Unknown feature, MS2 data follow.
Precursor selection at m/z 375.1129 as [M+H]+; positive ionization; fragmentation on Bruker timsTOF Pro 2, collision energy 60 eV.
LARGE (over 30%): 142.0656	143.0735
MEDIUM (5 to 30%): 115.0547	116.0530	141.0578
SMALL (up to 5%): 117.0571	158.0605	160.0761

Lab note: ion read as [M+H]+, so M = 375.1129 - 1.0073 = 374.1056 Da.
137 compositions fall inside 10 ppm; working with C17H18N4O4S (+2.0 ppm; RDBE 11).
Product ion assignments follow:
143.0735 C10H9N+, loss of C7H10N3O4S
142.0656 C10H8N+, loss of C7H11N3O4S
Fragments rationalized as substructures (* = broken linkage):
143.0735 *c1ccc(C)c2ncccc12
142.0656 *c1ccc(C)c2ncccc12
Assigned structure Cc1noc(C2COCCN2S(=O)(=O)c2ccc(C)c3ncccc23)n1; molecular formula C17H18N4O4S.
